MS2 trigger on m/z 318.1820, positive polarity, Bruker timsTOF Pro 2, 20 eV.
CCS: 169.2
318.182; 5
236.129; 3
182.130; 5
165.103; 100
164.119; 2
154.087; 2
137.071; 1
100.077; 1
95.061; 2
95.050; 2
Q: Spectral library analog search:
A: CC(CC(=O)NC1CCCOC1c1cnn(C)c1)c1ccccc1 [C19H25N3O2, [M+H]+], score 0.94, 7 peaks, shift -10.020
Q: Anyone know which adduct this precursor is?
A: [M+H]+
Q: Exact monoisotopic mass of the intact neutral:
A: 317.1739
Q: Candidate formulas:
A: C8H25FN7O3P (+2.1 ppm), C17H23N3O3 (+2.5 ppm), C15H25F2N3S (+3.1 ppm), C17H26ClF2N (+8.0 ppm), C12H21F2N7O (-9.0 ppm); 22 CHNOPSFCl formulas within 10 ppm
Q: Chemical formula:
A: C17H23N3O3
Q: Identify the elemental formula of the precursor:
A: C17H24N3O3+
Q: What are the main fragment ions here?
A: 182.130 C9H16N3O+, 165.103 C9H13N2O+
Q: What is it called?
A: N-[(2R,3S)-2-(1-methyl-1H-pyrazol-4-yl)oxan-3-yl]-3-(5-methylfuran-2-yl)propanamide
Q: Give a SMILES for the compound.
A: Cc1ccc(CCC(=O)NC2CCCOC2c2cnn(C)c2)o1
